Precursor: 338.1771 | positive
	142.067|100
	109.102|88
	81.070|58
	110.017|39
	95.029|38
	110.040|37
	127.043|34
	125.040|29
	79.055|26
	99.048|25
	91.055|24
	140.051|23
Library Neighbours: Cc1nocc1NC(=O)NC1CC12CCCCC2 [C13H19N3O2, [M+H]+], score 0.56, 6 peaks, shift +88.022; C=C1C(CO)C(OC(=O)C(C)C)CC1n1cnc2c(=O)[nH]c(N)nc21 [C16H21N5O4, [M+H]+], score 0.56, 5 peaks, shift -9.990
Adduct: [M+H]+
Formula: C18H24FNO4
Groups: carboxylic acid; amide; methoxy; benzene ring; aryl fluoride
Smiles: COc1cc(F)cc(NC(=O)C(C)(CC(=O)O)C2CCCCC2)c1
Instrument: Bruker timsTOF Pro 2
Collision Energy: 60 eV
Ccs: 182.3
